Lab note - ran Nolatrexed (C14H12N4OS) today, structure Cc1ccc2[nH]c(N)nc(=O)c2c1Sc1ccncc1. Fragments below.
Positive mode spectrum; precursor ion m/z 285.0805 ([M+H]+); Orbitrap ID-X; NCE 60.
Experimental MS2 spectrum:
79.041(11), 80.049(96), 111.014(16), 150.055(15), 151.063(11), 154.065(24), 198.037(26), 199.045(12), 213.049(17), 225.037(14), 226.032(14), 236.082(37), 240.060(30), 241.044(48), 253.031(13), 268.055(100)
